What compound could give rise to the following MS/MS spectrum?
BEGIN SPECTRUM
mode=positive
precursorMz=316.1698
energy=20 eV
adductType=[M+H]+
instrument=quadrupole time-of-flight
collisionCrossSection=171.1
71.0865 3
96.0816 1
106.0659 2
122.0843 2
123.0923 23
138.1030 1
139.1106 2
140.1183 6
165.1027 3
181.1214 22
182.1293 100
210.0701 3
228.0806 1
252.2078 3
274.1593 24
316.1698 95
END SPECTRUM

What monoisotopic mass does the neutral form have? 315.1617
Formula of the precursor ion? C14H26N3O3S+
Fragment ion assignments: 274.1593 C12H24N3O2S+, 182.1293 C9H16N3O+, 123.0923 C7H11N2+
What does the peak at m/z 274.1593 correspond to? C12H24N3O2S+
Lost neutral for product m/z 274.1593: C2H2O
Formula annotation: C14H25N3O3S
Unsaturation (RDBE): 4
Does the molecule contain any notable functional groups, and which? sulfonamide, piperidine
Propose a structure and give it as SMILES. C1CC(Cc2noc(C)n2)CN(S(=O)(=O)CC(C)CC)C1
